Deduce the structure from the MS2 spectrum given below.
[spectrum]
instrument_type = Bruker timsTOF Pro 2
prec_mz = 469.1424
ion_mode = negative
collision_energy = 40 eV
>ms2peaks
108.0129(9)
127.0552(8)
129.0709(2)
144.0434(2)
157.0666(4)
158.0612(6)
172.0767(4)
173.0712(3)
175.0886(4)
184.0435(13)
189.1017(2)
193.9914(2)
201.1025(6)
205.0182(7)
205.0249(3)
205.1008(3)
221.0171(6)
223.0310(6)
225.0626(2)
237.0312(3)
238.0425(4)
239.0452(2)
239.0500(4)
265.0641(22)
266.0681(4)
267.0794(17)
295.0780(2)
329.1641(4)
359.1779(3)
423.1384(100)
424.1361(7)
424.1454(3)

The [M+HCOO]- assignment implies a neutral mass of 469.1424 - 44.9982 = 424.1442 Da.
Candidates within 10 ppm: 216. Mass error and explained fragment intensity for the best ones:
C16H21FN8O3S +0.1 ppm, 98%
C17H25N6O3PS -1.1 ppm, 98%
C24H17FN6O -1.4 ppm, 97%
C23H21FN2O5 +1.8 ppm, 97%
C23H24N2O4S -3.5 ppm, 97%
Both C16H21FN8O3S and C23H24N2O4S rationalize the MS/MS pattern to the same extent, and the correct formula is C23H24N2O4S (-3.5 ppm, RDBE 13).
Fragments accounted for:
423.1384 C23H23N2O4S-, loss of formic acid from the adduct (CH2O2)
267.0794 C12H15N2O3S-, loss of C12H10O3
265.0641 C12H13N2O3S-, loss of C12H12O3
184.0435 C8H10NO2S-, loss of C16H15NO4
172.0767 C11H10NO-, loss of C13H15NO5S
158.0612 C10H8NO-, loss of C14H17NO5S
157.0666 C11H9O-, loss of C13H16N2O5S
127.0552 C10H7-, loss of C14H18N2O6S
108.0129 C2H6NO2S-, loss of C22H19NO4
The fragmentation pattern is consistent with CCNS(=O)(=O)c1cccc(C(=O)N2CC(OCc3cccc4ccccc34)C2)c1, formula C23H24N2O4S.
